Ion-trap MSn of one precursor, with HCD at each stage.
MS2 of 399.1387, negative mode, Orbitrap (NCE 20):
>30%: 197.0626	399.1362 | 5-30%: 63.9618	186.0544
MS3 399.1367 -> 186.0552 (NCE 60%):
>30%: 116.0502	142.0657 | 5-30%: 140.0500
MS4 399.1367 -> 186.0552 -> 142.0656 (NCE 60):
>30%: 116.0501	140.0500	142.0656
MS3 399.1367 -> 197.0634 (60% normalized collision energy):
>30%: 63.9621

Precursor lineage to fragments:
C21H23N2O4S- -(C10H15NO2S)-> C11H8NO2- -(CO2)-> C10H8N-
C21H23N2O4S- -(C11H10N2O2)-> C10H13O2S-
ADDUCT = [M-H]-
FORMULA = C21H24N2O4S
CLASS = Benzenesulfonamides
NAME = N-[(2,3,5,6-tetramethylphenyl)sulfonyl]tryptophan
SMILES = Cc1cc(C)c(C)c(S(=O)(=O)NC(Cc2c[nH]c3ccccc23)C(=O)O)c1C
